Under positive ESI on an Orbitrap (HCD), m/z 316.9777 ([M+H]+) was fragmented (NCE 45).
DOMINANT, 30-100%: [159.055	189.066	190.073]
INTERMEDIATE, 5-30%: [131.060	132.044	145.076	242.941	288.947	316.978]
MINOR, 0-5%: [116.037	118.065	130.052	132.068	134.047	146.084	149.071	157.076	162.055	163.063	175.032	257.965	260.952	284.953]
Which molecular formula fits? C10H9IN2O2. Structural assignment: COC(=O)c1ccc2c(I)n(C)nc2c1.
